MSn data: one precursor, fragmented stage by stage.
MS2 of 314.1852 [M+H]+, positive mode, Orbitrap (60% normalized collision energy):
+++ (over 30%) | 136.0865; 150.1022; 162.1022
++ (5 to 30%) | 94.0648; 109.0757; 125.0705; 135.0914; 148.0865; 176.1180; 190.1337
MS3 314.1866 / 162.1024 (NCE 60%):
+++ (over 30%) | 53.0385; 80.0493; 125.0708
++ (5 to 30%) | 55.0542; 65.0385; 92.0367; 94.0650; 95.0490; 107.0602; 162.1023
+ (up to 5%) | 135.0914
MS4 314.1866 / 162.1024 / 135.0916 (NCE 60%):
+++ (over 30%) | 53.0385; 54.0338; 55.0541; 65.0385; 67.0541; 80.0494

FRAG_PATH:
C18H24N3O2+, minus C9H12O2 gives C9H12N3+, minus CHN gives C8H11N2+
Formula: C18H23N3O2
SMILES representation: COc1ccc(OC2CCN(c3ncc(C)c(C)n3)CC2)cc1
